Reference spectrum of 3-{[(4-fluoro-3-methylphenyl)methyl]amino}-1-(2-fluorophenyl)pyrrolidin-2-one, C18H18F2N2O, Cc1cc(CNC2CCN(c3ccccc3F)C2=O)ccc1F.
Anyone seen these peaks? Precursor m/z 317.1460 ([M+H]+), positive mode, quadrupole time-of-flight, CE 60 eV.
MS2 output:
STRONG: [77.0387 [C6H5+] 123.0609 [C8H8F+]]
MEDIUM: [97.0449 [C6H6F+] 103.0545 [C8H7+]]
WEAK: [95.0293 [C6H4F+] 101.0389 [C8H5+] 102.0465 [C8H6+] 121.0453 [C8H6F+]]
Collision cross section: 178.3
